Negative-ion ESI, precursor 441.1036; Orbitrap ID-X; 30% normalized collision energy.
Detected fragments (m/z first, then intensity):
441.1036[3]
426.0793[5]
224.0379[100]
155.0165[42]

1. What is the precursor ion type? [M-H]-
2. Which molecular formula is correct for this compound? C21H19FN4O4S
3. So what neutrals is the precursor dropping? CH3 (a methyl radical) to 426.0793
4. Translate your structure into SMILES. CC1(c2ccc(S(C)(=O)=O)cc2)NC(=O)N(Cc2ccn(-c3ccccc3F)n2)C1=O
